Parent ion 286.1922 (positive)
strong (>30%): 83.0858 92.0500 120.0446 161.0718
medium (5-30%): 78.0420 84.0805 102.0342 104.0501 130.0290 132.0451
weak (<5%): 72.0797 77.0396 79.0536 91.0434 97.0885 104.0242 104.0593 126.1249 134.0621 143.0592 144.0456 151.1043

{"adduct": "[M+H]+", "formula": "C17H23N3O", "fragments": "161.0718 C9H9N2O+, 144.0456 C9H6NO+, 130.0290 C8H4NO+, 84.0805 C5H10N+, 83.0858 C6H11+", "smiles": "CC(C1CCC1)N(C)Cc1nc2ccccc2c(=O)n1C", "instrument": "Bruker timsTOF Pro 2", "collision_energy": "60 eV", "ccs": "170.8"}
